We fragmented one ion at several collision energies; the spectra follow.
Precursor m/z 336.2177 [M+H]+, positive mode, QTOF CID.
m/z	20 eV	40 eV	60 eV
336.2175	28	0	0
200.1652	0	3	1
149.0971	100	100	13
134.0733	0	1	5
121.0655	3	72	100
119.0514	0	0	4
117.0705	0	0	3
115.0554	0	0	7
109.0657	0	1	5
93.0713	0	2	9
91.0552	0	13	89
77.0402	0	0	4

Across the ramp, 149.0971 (C10H13O+) is the base peak at the low end and 121.0655 (C8H9O+) at the high end.
- Annotate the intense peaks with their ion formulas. 149.0971 C10H13O+; 121.0655 C8H9O+; 91.0552 C7H7+
- Assigned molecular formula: C19H29NO4
- Resolved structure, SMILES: COCC1CN(C(=O)C(C)(C)c2ccccc2OC)CC(C)(C)O1
